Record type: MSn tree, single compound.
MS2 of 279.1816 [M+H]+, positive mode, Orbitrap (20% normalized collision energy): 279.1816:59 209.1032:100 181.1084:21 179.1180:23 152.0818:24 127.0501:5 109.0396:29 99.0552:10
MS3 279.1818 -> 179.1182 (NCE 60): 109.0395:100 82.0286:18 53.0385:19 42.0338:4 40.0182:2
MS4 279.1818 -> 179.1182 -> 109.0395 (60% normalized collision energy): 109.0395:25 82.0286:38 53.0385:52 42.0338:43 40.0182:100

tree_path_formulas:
C14H23N4O2+ -(C4H8N2O)-> C10H15N2O+ -(C5H10)-> C5H5N2O+
FORMULA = C14H22N4O2
SMILES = CCC(CC)n1ncc(C(=O)N2CCNC(=O)C2)c1C
